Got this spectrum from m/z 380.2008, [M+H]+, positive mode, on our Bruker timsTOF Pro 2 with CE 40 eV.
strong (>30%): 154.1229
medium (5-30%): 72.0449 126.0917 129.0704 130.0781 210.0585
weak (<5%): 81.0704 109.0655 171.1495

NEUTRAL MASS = 379.1930
FORMULA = C19H29N3O3S
GROUPS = amide; secondary amine; sulfonamide; benzene ring
SMILES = NS(=O)(=O)c1ccc2c(c1)C(NC1CCCC(C(=O)N(C)C)C1)CCC2
NAME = N,N-dimethyl-3-[(7-sulfamoyl-1,2,3,4-tetrahydronaphthalen-1-yl)amino]cyclohexane-1-carboxamide
